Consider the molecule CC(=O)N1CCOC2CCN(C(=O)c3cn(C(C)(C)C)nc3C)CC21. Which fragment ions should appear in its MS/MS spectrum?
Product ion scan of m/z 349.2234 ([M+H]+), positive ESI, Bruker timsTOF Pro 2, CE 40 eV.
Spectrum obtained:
BIG PEAKS, over 30%: 109.0406 [C5H5N2O+]; 185.1290 [C9H17N2O2+]. MID-SIZE PEAKS, 5 to 30%: 143.1188 [C7H15N2O+]; 165.1030 [C9H13N2O+]. SMALL PEAKS, up to 5%: 82.0663 [C5H8N+]; 169.0974 [C8H13N2O2+]; 211.1086 [C10H15N2O3+].
Collision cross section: 184.6
